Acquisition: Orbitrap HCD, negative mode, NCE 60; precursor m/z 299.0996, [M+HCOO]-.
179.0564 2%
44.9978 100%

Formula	C10H14N4O4
Class	Imidazopyrimidines / Purines and purine derivatives
Groups	alcohol; imidazole; pyrimidine
Smiles	Cn1c(=O)c2c(ncn2CC(O)CO)n(C)c1=O
Name	dyphylline
Main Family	Rutaceae
